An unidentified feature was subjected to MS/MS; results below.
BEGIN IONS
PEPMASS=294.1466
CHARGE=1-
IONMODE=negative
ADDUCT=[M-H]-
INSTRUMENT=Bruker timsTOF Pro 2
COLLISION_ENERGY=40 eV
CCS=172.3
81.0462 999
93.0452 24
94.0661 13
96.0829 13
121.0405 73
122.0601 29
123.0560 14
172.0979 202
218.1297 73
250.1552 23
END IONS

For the [M-H]- case the neutral comes to 294.1466 + 1.0073 = 295.1539 Da.
A 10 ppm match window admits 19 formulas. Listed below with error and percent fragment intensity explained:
C11H22FN3O5 -1.6 ppm, 90%
C14H21N3O4 +2.3 ppm, 100%
C12H26NO5P -3.3 ppm, 95%
C9H22ClN7O2 +5.2 ppm, 90%
C8H22N7O3P +5.8 ppm, 95%
m/z 93.0452 unexplained by C12H26NO5P; explained by C14H21N3O4 as C5H5N2-.
Preferred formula C14H21N3O4 -- +2.3 ppm, RDBE 6, strongest fragment support.
Observed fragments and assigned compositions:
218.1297 C12H16N3O-, loss of C2H4O3
172.0979 C8H14NO3-, loss of C6H6N2O
121.0405 C6H5N2O-, loss of C8H15NO3
81.0462 C4H5N2-, loss of C10H15NO4
Fragment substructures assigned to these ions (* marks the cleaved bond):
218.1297 *CC1(*)CCCN(C(=O)Cn2cc(C)cn2)C1
172.0979 *N1CCCC(COC)(C(=O)O)C1
121.0405 *C(=O)Cn1cc(C)cn1
81.0462 *n1cc(C)cn1
Result: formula C14H21N3O4, SMILES COCC1(C(=O)O)CCCN(C(=O)Cn2cc(C)cn2)C1
